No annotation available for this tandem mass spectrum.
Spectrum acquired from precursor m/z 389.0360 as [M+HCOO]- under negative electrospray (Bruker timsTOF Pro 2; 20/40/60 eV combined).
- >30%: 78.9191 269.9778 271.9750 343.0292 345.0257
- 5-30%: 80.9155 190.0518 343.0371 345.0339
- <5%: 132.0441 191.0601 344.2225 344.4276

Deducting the [M+HCOO]- adduct from the precursor gives 389.0360 - 44.9982 = 344.0378 Da.
Allowing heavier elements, C13H17BrN2O4 fits at +1.8 ppm (RDBE 6).
Taking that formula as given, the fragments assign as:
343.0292 C13H16BrN2O4-, loss of formic acid from the adduct (CH2O2)
269.9778 C10H9BrNO3-, loss of C4H9NO3
190.0518 C10H8NO3-, loss of C4H10BrNO3
132.0441 C8H6NO-, loss of C6H12BrNO5
78.9191 Br-, loss of C14H18N2O6; bromide
Bond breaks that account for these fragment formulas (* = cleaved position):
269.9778 *C1(O)CCCN(C(=O)c2coc(Br)c2)C1
190.0518 *c1cc(C(=O)N2CCCC(*)(O)C2)co1
Our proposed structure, CNC(=O)CC1(O)CCCN(C(=O)c2coc(Br)c2)C1, matches the formula C13H17BrN2O4.
WARNING: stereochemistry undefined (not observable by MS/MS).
